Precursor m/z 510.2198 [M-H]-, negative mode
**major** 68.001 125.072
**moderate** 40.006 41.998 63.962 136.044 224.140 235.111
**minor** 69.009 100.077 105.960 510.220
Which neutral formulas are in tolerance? C23H37N5O4S2 (-3.2 ppm), C21H31ClF5N7 (+4.1 ppm), C18H40F2N3O7PS (-4.3 ppm), C22H35FN7O2PS (-4.7 ppm); 135 CHNOPSFCl formulas within 5 ppm
Which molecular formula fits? C23H37N5O4S2
Give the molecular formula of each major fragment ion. 224.140 C11H18N3O2-, 125.072 C6H9N2O-, 68.001 C2N2O-, 63.962 O2S-, 40.006 CN2-
Key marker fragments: 41.998 = cyanate
Classification: Benzene and substituted derivatives
Identity: Litronesib
Propose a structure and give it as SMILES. CCNCCS(=O)(=O)NCC1(c2ccccc2)SC(NC(=O)C(C)(C)C)=NN1C(=O)C(C)(C)C
Instrument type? Orbitrap ID-X, MSn scans merged into one pseudo-MS2
Energy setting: merged NCE 20/30/40/60
